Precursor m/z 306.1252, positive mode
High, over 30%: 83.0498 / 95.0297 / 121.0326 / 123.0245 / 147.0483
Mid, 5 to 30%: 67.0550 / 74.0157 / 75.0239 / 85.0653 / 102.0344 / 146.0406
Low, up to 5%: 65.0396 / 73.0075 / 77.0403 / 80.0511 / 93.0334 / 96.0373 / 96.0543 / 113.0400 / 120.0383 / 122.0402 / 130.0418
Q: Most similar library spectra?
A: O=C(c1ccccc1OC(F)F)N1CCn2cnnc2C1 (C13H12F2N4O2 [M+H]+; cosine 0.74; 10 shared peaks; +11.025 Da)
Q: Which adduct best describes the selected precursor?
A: [M+H]+
Q: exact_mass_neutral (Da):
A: 305.1176
Q: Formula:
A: C15H16FN3O3
Q: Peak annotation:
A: 95.0297 C6H4F+; 85.0653 C5H9O+; 83.0498 C5H7O+; 67.0550 C5H7+
Q: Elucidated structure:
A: CC1CC(C(=O)NCc2noc(-c3ccccc3F)n2)CO1
Q: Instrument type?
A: Bruker timsTOF Pro 2
Q: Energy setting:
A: 60 eV
Q: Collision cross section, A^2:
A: 168.0
